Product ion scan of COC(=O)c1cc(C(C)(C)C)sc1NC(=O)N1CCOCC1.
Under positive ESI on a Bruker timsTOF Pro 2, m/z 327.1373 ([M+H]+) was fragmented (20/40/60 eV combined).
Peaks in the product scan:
major [30-100%]: 208.0436; 240.0699; 295.1124
moderate [5-30%]: 88.0771; 114.0560; 151.9810; 165.0255
minor [0-5%]: 70.0302; 137.0329; 327.1380
Collision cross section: 181.0
